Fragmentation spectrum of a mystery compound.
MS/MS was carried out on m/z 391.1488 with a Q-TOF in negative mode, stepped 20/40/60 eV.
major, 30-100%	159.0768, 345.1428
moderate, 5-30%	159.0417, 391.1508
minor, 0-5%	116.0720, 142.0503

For [M+HCOO]- the neutral molecule weighs 391.1488 - 44.9982 = 346.1506.
Elemental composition C16H21F3N2O3 (+0.5 ppm, RDBE 6), picked from 66 formulas within 10 ppm.
Top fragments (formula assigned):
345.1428 C16H20F3N2O3-, loss of formic acid from the adduct (CH2O2)
159.0768 C6H11N2O3-, loss of C11H11F3O2
142.0503 C6H8NO3-, loss of C11H14F3NO2
Putative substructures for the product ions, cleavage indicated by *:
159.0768 *NC(=O)NCC1(O)CCOC1
142.0503 *C(=O)NCC1(O)CCOC1
Candidate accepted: CC(Cc1ccccc1C(F)(F)F)NC(=O)NCC1(O)CCOC1, C16H21F3N2O3.
